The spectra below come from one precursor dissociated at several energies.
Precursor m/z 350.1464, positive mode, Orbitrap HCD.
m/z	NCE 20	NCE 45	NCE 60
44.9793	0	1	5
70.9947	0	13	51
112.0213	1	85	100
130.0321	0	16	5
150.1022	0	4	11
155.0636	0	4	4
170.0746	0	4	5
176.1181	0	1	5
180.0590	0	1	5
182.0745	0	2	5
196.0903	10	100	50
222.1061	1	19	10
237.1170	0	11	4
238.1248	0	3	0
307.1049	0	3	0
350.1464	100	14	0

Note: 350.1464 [C16H24N5S2+] is the top peak at low CE, replaced by 112.0213 [C5H6NS+] once the energy is high.
Which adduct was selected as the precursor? [M+H]+. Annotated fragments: 237.1170 C11H17N4S+, 222.1061 C11H16N3S+, 196.0903 C9H14N3S+, 150.1022 C8H12N3+, 112.0213 C5H6NS+. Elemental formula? C16H23N5S2. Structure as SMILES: CCc1cc(N2CCN(Cc3csc(C)n3)CC2)nc(SC)n1.
